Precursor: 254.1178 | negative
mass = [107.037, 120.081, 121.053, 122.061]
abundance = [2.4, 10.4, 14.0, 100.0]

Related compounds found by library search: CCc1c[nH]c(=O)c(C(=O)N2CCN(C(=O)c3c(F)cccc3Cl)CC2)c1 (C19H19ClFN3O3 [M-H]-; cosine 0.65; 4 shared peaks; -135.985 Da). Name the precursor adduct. [M-H]-. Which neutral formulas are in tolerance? C9H14FN7O (+2.7 ppm), C16H17NO2 (-3.3 ppm), C7H19FN5O2P (-3.8 ppm), C8H19ClFN5O (-4.5 ppm), C9H22FN3S2 (+4.5 ppm); 9 CHNOPSFCl formulas within 5 ppm. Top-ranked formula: C16H17NO2. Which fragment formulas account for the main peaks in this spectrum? 122.061 C7H8NO-, 121.053 C7H7NO-, 120.081 C8H10N-. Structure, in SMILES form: Cc1ccc(O)c(NC(=O)CCc2ccccc2)c1. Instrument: Orbitrap ID-X. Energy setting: NCE 60.
